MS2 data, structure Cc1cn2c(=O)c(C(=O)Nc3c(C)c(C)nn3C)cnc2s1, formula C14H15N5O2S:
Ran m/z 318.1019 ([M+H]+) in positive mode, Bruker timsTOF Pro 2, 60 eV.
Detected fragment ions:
71.9914:7 83.0613:2 98.0070:20 125.0176:100[C5H5N2S+] 152.0825:9[C7H10N3O+] 193.0074:6[C8H5N2O2S+]
Ion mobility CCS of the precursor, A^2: 173.7
